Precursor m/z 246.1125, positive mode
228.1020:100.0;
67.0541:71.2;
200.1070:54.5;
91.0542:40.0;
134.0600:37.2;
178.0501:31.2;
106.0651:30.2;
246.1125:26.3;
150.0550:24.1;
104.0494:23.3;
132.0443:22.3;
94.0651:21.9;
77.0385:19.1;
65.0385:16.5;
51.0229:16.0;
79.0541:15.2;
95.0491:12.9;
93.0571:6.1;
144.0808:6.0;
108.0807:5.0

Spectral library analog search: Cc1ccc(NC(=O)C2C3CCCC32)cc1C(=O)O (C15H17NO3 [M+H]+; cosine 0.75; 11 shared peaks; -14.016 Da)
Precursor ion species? [M+H]+
So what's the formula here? C14H15NO3
Identify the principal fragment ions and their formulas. 228.1020 C14H14NO2+; 200.1070 C13H14NO+; 67.0541 C5H7+
Give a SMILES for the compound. Cc1ccc(NC(=O)C2CC=CC2)cc1C(=O)O
Instrument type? Orbitrap ID-X, MSn scans merged into one pseudo-MS2
Energy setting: NCE 20/30/40/60 merged
